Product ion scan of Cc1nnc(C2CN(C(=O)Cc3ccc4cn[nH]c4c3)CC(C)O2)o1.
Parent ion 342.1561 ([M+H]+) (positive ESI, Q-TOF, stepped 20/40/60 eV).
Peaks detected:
77.039:9[C6H5+] 85.040:5[C3H5N2O+] 100.076:25[C5H10NO+] 131.061:100[C8H7N2+] 159.056:20[C9H7N2O+] 184.109:87[C8H14N3O2+] 216.114:6[C12H14N3O+] 342.157:63[C17H20N5O3+]
CCS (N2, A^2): 175.6
